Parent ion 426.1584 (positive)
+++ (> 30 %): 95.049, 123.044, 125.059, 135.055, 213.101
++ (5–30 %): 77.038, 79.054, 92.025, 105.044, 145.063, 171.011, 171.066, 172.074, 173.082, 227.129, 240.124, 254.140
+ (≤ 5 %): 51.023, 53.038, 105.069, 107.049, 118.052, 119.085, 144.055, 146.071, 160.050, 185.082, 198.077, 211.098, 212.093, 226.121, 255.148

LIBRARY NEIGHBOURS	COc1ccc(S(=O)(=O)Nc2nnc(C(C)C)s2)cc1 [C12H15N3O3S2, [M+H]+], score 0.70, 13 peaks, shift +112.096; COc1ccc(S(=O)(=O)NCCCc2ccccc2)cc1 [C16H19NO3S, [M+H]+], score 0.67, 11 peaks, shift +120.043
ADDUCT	[M+H]+
CANDIDATE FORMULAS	C12H29ClFN5O6S (0.0 ppm), C22H16FN9 (-0.3 ppm), C19H25FN3O5P (-1.1 ppm), C21H23N5O3S (-2.4 ppm), C10H29Cl2N9O3S (+4.7 ppm); 83 CHNOPSFCl formulas within 5 ppm
FORMULA	C21H23N5O3S
PRECURSOR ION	C21H24N5O3S+
SMILES	COc1ccc(S(=O)(=O)N(C)c2nc3ccccc3n3c(CC(C)C)nnc23)cc1
INSTRUMENT	Orbitrap ID-X
COLLISION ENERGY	NCE 60%
